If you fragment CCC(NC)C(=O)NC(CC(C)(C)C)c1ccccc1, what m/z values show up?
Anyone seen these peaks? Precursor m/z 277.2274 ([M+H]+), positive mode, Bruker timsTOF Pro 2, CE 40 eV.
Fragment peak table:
Mass;norm. int.;Annotation
72.081;0.892;C4H10N+
77.039;0.055;C6H5+
79.055;0.071;C6H7+
91.055;0.515;C7H7+
103.057;0.050;
105.071;1.000;C8H9+
CCS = 176.3
